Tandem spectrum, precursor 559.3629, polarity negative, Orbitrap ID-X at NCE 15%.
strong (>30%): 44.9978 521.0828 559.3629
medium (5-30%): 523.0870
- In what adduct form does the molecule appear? [M+HCOO]-
- Monoisotopic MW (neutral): 514.3658
- Formulas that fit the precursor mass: C32H50O5 (-2.2 ppm), C30H49F3O3 (+2.6 ppm), C23H44F2N10O (-4.0 ppm), C25H47F5N4O (-4.5 ppm); 41 CHNOPSFCl formulas within 5 ppm
- What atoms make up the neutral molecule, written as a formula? C32H50O5
- Which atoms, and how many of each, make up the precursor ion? C33H51O7-
- Peak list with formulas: 44.9978 CHO2-
- Class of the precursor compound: Prenol lipids / Triterpenoids
- Inferred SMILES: CC(=O)OC(CC(C)C1=C2CC(O)C3C4(C)CCC(=O)C(C)(C)C4CCC3(C)C2(C)CC1)C1OC1(C)C
- Name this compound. Alisol B 23-acetate
- Anyone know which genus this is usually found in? Alisma
